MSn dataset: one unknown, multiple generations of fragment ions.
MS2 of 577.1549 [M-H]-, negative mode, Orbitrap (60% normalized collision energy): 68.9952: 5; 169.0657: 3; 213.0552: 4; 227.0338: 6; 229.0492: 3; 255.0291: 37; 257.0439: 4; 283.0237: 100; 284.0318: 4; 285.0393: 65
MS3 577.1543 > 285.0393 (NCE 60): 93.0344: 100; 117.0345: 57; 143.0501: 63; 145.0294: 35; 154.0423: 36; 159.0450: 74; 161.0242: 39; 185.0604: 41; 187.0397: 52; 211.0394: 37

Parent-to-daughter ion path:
C27H29O14- -(C12H20O8)-> C15H9O6-
Question: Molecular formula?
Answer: C27H30O14
Question: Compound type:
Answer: Flavonoids / Flavonoid glycosides
Question: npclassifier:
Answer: Shikimates and Phenylpropanoids / Flavonoids / Flavonols
Question: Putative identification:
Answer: Kaempferitrin
Question: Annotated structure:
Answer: CC1OC(Oc2cc(O)c3c(=O)c(OC4OC(C)C(O)C(O)C4O)c(-c4ccc(O)cc4)oc3c2)C(O)C(O)C1O
